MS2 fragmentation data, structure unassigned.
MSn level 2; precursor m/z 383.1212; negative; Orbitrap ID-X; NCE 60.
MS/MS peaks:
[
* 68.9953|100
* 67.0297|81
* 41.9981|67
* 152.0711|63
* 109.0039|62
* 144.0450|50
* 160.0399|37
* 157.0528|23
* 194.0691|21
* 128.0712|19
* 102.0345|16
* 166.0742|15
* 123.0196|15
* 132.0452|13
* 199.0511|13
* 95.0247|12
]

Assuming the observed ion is [M-H]-, M is 383.1212 + 1.0073 = 384.1285 Da.
formula_candidates=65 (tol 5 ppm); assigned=C18H19F3N2O4; error=-3.2 ppm; rdbe=9
Going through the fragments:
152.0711 C8H10NO2-, loss of C10H8F3NO2
109.0039 C4HN2O2-, loss of C14H17F3O2
68.9953 CF3-, loss of C17H18N2O4
67.0297 C3H3N2-, loss of C15H15F3O4
41.9981 CNO-, loss of C17H18F3NO3; cyanate
Match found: C18H19F3N2O4 / O=C(NCC(O)(c1ccccc1)C(F)(F)F)c1coc(C2CCOCC2)n1
